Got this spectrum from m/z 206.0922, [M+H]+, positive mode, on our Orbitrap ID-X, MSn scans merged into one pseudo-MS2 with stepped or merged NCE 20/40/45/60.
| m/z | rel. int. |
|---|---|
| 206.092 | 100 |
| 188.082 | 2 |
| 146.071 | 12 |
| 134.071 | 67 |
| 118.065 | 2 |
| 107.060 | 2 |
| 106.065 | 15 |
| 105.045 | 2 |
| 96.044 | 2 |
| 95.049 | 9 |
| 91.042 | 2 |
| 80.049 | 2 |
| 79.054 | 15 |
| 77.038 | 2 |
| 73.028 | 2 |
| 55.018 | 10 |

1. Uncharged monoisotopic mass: 205.0851
2. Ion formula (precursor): C10H12N3O2+
3. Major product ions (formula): 146.071 C8H8N3+, 134.071 C7H8N3+, 55.018 C3H3O+
4. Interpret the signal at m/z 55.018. C3H3O+
5. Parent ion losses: C2H4O2 (acetic acid) to 146.071
6. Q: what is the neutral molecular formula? C10H11N3O2
7. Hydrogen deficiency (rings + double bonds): 7
8. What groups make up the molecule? carboxylic acid, pyridine, pyrazole
9. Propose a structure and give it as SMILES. C(CC(=O)O)n1cc2cc(C)cnc2n1
